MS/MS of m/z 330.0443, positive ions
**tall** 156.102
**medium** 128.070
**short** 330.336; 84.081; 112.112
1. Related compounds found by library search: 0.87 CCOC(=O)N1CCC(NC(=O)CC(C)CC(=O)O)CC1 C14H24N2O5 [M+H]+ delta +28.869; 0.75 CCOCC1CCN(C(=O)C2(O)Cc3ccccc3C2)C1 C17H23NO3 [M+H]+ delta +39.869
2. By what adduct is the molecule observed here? [M+H]+
3. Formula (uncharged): C12H16BrN3O3
4. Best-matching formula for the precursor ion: C12H17BrN3O3+
5. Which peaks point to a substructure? 84.081 = tetrahydropyridinium (piperidine type)
6. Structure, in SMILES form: C1(Oc2ncc(Br)cn2)CCCN(C(=O)OCC)C1
7. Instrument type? Orbitrap ID-X
8. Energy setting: 15% (normalized)
